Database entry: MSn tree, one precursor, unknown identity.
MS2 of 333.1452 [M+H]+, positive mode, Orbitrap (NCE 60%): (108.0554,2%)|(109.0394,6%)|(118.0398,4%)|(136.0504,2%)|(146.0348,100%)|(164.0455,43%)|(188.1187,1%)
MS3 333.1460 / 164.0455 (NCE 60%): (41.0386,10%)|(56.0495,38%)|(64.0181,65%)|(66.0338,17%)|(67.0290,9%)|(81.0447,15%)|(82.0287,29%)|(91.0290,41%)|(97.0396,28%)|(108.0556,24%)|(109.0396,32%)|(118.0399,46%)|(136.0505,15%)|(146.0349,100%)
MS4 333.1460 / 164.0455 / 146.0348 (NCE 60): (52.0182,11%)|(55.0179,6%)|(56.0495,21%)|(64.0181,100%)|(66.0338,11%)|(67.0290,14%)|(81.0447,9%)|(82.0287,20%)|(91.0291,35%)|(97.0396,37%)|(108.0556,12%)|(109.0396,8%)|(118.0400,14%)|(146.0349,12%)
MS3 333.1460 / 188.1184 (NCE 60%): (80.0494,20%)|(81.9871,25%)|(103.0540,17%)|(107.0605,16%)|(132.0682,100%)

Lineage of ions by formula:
C18H17N6O+, minus C7H3N3O gives C11H14N3+
Anyone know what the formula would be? C18H16N6O. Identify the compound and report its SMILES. c1c(C)nn(-c2cccc(NC(=O)c3cnn4cccnc34)c2)c1C.
